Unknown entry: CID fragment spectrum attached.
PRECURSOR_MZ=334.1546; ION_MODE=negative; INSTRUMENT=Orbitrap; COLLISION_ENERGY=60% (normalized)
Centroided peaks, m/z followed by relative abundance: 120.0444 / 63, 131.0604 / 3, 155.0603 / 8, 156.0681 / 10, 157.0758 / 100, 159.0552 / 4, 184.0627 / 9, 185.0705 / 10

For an [M-H]- ion, the uncharged species has mass 334.1546 + 1.0073 = 335.1619 Da.
Considering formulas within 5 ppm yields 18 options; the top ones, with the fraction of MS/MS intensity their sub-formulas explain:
C13H18FN9O +0.1 ppm, 100%
C15H22ClN7 -1.9 ppm, 58%
C18H20F3N3 +2.8 ppm, 58%
C16H17N9 +3.5 ppm, 58%
C20H21N3O2 -4.5 ppm, 100%
Rather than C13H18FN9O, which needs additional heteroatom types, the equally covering C20H21N3O2 is selected (-4.5 ppm, RDBE 12).
Proposed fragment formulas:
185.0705 C11H9N2O-, loss of C9H11NO
184.0627 C11H8N2O-, loss of C9H12NO
157.0758 C10H9N2-, loss of C10H11NO2
156.0681 C10H8N2-, loss of C10H12NO2
155.0603 C10H7N2-, loss of C10H13NO2
120.0444 C7H6NO-, loss of C13H14N2O
Here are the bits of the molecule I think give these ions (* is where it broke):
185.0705 *C(=O)CC(*)c1nc2ccc(C)cc2[nH]1
184.0627 *C(=O)CC(*)c1nc2ccc(C)cc2[nH]1
Solution: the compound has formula C20H21N3O2 and SMILES CCOc1ccc(N2CC(c3nc4ccc(C)cc4[nH]3)CC2=O)cc1.
